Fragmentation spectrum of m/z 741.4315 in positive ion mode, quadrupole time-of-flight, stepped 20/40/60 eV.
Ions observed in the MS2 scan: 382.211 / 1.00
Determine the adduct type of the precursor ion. [2M+Na]+. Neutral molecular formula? C20H29N3O3.
